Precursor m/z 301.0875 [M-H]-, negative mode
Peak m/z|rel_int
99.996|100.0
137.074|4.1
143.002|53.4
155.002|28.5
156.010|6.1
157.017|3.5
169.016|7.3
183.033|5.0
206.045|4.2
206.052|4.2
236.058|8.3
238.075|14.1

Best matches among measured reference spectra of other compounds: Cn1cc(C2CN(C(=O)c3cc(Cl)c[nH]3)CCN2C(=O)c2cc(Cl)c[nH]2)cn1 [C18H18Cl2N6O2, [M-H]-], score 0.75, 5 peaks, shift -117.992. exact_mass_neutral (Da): 302.0946. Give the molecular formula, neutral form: C12H16ClFN4O2. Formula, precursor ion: C12H15ClFN4O2-. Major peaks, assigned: 143.002 C5H4ClN2O-; 99.996 C4H3ClN-. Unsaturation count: 6. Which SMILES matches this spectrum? NC(=O)CN1CC(F)CC1CNC(=O)c1cc(Cl)c[nH]1. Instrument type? Bruker timsTOF Pro 2. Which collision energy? 40 eV. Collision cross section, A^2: 165.3.
